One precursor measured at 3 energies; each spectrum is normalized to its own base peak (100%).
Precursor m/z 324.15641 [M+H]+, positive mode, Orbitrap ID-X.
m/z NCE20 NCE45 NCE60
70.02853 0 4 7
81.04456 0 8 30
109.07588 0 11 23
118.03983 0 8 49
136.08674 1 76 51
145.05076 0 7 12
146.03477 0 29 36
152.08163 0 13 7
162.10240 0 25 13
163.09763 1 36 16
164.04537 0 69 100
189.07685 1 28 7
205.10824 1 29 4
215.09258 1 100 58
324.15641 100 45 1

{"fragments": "215.09258 C11H11N4O+; 205.10824 C10H13N4O+; 189.07685 C9H9N4O+; 163.09763 C8H11N4+; 162.10240 C9H12N3+; 146.03477 C7H4N3O+; 145.05076 C7H5N4+; 136.08674 C7H10N3+", "formula": "C16H17N7O", "smiles": "Cc1cncnc1N1CCN(C(=O)c2ccc3nccn3n2)CC1"}
